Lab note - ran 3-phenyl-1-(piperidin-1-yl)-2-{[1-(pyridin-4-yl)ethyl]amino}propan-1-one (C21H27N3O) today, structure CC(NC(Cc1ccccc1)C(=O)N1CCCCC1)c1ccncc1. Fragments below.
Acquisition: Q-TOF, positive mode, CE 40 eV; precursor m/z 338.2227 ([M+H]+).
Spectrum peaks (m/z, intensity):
77.040:30(C6H5+) 86.097:99(C5H12N+) 103.055:67(C8H7+) 106.066:1000(C7H8N+) 120.082:744(C8H10N+) 146.097:37(C10H12N+) 225.139:183(C15H17N2+)
CCS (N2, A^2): 179.3
